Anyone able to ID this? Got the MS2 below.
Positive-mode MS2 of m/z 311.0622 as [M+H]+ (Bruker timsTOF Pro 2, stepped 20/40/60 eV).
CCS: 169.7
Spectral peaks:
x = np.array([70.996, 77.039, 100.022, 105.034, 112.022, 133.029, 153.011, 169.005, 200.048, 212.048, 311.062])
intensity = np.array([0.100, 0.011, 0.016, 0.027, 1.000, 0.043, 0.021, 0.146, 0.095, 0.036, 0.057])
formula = C14H15ClN2O2S
smiles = Cc1ncc(CN(C)Cc2cccc(C(=O)O)c2Cl)s1
